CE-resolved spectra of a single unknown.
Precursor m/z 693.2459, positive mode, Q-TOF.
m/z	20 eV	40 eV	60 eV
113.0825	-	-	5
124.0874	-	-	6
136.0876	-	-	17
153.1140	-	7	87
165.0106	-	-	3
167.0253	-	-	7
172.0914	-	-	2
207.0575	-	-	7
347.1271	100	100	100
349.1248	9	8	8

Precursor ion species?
[2M+H]+
Provide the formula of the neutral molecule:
C17H19ClN4O2
Molecular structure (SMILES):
Cc1nnc(CNC(=O)C2CCOc3ccc(Cl)cc32)n1C1CC1
